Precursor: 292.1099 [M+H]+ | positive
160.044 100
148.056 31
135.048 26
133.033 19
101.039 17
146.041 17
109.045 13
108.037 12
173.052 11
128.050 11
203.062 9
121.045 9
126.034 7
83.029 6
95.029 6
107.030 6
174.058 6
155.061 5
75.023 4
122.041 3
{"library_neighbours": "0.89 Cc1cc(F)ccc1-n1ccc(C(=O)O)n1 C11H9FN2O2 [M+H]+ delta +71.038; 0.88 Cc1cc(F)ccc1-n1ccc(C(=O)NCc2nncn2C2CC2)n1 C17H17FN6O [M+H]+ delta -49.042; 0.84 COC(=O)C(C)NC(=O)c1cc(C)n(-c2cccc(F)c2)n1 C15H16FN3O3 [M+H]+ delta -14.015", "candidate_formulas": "C14H14FN3O3 (+2.4 ppm), C14H14F5N (-6.9 ppm), C10H20ClF2NO4 (-7.8 ppm), C9H20F3N3S2 (-8.4 ppm), C9H17N5O4S (+8.6 ppm); 36 CHNOPSFCl formulas within 10 ppm", "formula": "C14H14FN3O3", "fragments": "160.044 C9H5FN2+; 146.041 C9H5FN+; 109.045 C7H6F+", "groups": "carboxylic acid, amide, benzene ring, pyrazole, aryl fluoride", "smiles": "Cc1cc(F)ccc1-n1ccc(C(=O)N(C)CC(=O)O)n1", "name": "2-{1-[1-(4-fluoro-2-methylphenyl)-1H-pyrazol-3-yl]-N-methylformamido}acetic acid", "instrument": "Bruker timsTOF Pro 2", "collision_energy": "60 eV", "ccs": "164.8"}
